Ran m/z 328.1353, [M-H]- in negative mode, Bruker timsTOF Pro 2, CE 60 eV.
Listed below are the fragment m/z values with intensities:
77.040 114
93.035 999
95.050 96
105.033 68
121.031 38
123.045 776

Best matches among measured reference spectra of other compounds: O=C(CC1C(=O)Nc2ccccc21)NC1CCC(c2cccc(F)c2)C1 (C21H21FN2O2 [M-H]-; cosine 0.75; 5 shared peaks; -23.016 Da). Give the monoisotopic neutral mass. 329.1427. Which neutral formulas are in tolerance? C19H20FNO3 (-0.4 ppm), C14H29ClFNS2 (+3.6 ppm), C14H23N3O4S (+5.0 ppm); 43 CHNOPSFCl formulas within 10 ppm. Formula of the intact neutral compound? C19H20FNO3. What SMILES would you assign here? CC(Oc1cccc(CO)c1)C(=O)NC1(c2ccc(F)cc2)CC1. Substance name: N-[1-(4-fluorophenyl)cyclopropyl]-2-[3-(hydroxymethyl)phenoxy]propanamide.
